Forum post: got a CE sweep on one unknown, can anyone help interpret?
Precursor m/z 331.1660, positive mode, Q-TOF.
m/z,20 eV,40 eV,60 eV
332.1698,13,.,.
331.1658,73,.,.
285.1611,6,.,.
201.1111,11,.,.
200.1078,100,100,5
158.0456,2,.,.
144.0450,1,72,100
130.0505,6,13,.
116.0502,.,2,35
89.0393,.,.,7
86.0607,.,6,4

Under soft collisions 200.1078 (C13H14NO+) leads; under hard collisions 144.0450 (C9H6NO+) leads.
Which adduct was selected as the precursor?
[M+H]+
Formula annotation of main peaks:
200.1078 C13H14NO+, 144.0450 C9H6NO+, 130.0505 C5H8NO3+, 116.0502 C8H6N+
Composition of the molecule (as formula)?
C18H22N2O4
Resolved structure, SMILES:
CC(C)Cn1cc(C(=O)N2CCOC(C(=O)O)C2)c2ccccc21
